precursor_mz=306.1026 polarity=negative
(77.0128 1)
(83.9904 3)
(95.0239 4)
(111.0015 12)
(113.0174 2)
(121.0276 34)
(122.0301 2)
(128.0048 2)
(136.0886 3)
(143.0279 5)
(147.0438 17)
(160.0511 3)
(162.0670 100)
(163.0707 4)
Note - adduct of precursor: [M-H]-
Enter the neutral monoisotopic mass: 307.1103
What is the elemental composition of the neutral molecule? C13H17N5O2S
Fragment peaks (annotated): 162.0670 C8H8N3O-; 143.0279 C5H7N2OS-; 111.0015 C4H3N2S-
Proposed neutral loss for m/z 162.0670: C5H8N2OS
Which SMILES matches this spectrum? COCc1csc(NC(=O)Nc2cc(C3CC3C)n[nH]2)n1
Can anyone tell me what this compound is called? 3-[4-(methoxymethyl)-1,3-thiazol-2-yl]-1-[3-(2-methylcyclopropyl)-1H-pyrazol-5-yl]urea
Instrument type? Bruker timsTOF Pro 2
Which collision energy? 40 eV
CCS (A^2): 278.1
